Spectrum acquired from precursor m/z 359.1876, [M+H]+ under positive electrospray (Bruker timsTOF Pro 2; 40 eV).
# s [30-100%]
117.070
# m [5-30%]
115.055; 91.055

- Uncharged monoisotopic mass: 358.1794
- Possible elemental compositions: C22H22N4O (+2.7 ppm), C18H27FO6 (+3.2 ppm), C15H29ClF2N2O3 (-8.8 ppm); 57 CHNOPSFCl formulas within 10 ppm
- Formula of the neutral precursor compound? C22H22N4O
- Note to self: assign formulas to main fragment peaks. 117.070 C9H9+, 115.055 C9H7+, 91.055 C7H7+
- What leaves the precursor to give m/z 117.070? C13H14N4O
- Structure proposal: c1cc(C=C)ccc1Cn1c(=O)n2nc(CCCC)nc2c2ccccc21
